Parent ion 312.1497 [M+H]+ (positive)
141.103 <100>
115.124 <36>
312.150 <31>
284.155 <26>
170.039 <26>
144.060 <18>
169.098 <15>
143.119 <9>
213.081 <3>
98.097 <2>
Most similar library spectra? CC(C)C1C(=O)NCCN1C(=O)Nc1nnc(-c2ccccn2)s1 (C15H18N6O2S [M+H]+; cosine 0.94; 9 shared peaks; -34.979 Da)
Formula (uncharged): C13H21N5O2S
Elemental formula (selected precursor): C13H22N5O2S+
Substructures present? lactam; urea; piperazine
SMILES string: CC(C)c1nnc(NC(=O)N2CCNC(=O)C2C(C)C)s1
Instrument: Bruker timsTOF Pro 2
CE: 20 eV
Collision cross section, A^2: 177.1
